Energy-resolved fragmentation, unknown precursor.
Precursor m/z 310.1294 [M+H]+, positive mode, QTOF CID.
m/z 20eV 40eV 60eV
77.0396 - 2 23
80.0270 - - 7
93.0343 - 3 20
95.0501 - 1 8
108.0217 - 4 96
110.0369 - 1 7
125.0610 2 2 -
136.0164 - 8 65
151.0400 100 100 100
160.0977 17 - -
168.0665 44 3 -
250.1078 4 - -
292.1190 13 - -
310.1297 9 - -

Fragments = 292.1190 C15H18NO5+; 168.0665 C8H10NO3+; 160.0977 C7H14NO3+; 151.0400 C8H7O3+; 108.0217 C6H4O2+; 93.0343 C6H5O+; 77.0396 C6H5+
Formula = C15H19NO6
Smiles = COc1cccc(C(=O)NC2(CC(=O)O)CCOCC2)c1O
Name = 2-[4-(2-hydroxy-3-methoxybenzamido)oxan-4-yl]acetic acid
